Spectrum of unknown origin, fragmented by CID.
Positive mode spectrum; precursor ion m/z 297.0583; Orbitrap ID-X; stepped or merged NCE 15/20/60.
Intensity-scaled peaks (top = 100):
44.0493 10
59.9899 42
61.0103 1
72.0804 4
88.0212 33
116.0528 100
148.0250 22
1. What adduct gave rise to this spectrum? [M+H]+
2. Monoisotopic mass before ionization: 296.0509
3. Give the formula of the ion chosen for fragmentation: C10H21N2S4+
4. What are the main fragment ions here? 148.0250 C5H10NS2+, 116.0528 C5H10NS+, 88.0212 C3H6NS+, 72.0804 C4H10N+, 44.0493 C2H6N+
5. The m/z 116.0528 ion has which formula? C5H10NS+
6. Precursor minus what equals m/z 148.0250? C5H11NS2
7. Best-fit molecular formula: C10H20N2S4
8. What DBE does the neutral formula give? 2
9. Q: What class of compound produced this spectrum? Amines
10. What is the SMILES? CCN(CC)C(=S)SSC(=S)N(CC)CC
11. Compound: disulfiram
